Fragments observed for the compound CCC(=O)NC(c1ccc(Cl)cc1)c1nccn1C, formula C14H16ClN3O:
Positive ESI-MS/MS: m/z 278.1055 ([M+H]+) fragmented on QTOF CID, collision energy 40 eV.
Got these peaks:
strong (>30%): 170.0845 [C11H10N2+]
medium (5-30%): 155.0609 [C10H7N2+] 205.0531 [C11H10ClN2+]
weak (<5%): 164.0265 [C9H7ClN+]
